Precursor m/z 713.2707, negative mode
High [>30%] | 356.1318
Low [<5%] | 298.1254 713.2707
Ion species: [2M-H]-
Exact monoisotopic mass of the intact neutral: 357.1388
What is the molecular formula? C17H21F2NO5
Proposed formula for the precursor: C34H41F4N2O10-
For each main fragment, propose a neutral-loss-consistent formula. 356.1318 C17H20F2NO5-
Instrument: Bruker timsTOF Pro 2
Which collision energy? 20 eV
Collision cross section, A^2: 251.4
